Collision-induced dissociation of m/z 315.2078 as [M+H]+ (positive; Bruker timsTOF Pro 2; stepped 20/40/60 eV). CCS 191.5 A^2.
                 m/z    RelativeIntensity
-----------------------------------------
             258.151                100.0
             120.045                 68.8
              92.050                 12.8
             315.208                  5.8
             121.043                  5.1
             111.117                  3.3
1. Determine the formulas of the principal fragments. 258.151 C16H20NO2+; 120.045 C7H6NO+; 111.117 C8H15+; 92.050 C6H6N+
2. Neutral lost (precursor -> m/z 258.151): C3H7N
3. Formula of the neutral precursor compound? C19H26N2O2
4. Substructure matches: amide; benzene ring
5. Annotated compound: N-cyclopropyl-4-(4,4-dimethylcyclohexaneamido)benzamide
6. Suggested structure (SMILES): CC1(C)CCC(C(=O)Nc2ccc(C(=O)NC3CC3)cc2)CC1
